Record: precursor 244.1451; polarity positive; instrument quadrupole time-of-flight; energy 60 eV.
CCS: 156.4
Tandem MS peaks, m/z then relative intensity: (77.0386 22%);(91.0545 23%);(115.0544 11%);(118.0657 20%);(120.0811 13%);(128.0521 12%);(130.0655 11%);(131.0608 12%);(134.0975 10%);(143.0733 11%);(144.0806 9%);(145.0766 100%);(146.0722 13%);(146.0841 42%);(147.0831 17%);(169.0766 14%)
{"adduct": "[M+H]+", "formula": "C14H17N3O", "groups": "amide, benzene ring, pyrazole", "smiles": "CC(=O)Nc1cc(C)nn1-c1ccc(C)cc1C", "name": "N-[1-(2,4-dimethylphenyl)-3-methyl-1H-pyrazol-5-yl]acetamide"}
